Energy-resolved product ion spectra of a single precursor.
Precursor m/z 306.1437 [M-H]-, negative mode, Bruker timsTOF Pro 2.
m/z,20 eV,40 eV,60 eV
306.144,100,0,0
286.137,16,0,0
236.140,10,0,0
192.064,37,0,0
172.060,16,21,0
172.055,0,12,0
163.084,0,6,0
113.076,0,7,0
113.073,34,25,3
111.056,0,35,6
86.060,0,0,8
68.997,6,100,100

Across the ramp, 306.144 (C13H19F3N3O2-) is the base peak at the low end and 68.997 (CF3-) at the high end.
- Annotate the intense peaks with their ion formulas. 286.137 C13H18F2N3O2-, 236.140 C12H18N3O2-, 192.064 C8H9F3NO-, 113.073 C5H9N2O-, 111.056 C5H7N2O-, 68.997 CF3-
- Anyone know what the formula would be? C13H20F3N3O2
- Identify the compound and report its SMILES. CN1CCN(C(=O)NC(C2CCCC2)C(F)(F)F)CC1=O
